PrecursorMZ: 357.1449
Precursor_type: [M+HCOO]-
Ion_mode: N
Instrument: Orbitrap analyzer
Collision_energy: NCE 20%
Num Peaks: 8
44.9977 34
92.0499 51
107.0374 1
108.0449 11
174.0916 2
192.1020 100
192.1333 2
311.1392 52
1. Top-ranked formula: C18H20N2O3
2. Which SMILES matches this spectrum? O=C(Nc1ccccc1)Nc1ccccc1OCC1CCCO1
3. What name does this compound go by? N-phenyl-N'-[2-(tetrahydro-2-furanylmethoxy)phenyl]urea
